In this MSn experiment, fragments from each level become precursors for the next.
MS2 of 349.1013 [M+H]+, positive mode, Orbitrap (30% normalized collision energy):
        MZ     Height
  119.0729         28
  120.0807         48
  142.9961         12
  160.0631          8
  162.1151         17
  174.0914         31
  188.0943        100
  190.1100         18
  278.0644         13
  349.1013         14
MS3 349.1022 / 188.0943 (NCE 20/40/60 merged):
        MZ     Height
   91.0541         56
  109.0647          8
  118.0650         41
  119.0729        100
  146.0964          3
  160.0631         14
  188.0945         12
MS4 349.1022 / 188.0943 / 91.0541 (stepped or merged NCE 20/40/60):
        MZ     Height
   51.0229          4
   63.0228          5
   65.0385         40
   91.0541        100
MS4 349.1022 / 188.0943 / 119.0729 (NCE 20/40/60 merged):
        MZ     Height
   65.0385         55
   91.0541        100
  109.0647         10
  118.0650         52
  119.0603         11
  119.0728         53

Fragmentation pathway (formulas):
C17H18FN2O3S+, minus C6H6FO2S gives C11H12N2O+, minus C4H5N2O gives C7H7+
C17H18FN2O3S+, minus C6H6FO2S gives C11H12N2O+, minus C3H3NO gives C8H9N+
Q: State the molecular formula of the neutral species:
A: C17H17FN2O3S
Q: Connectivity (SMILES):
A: Cc1ccc(N2CCC(NS(=O)(=O)c3cccc(F)c3)C2=O)cc1
Q: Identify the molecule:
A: 3-FLUORO-N-[1-(4-METHYLPHENYL)-2-OXOPYRROLIDIN-3-YL]BENZENE-1-SULFONAMIDE
